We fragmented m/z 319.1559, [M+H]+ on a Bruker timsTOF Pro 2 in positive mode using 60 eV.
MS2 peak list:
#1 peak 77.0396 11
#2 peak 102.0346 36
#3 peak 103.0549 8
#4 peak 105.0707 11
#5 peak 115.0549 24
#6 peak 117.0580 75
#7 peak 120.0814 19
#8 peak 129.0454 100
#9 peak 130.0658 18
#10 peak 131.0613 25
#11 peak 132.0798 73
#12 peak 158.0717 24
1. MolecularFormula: C19H18N4O
2. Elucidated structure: O=C(C)Nc1cccc2c1CCN(c1cnc3ccccc3n1)C2
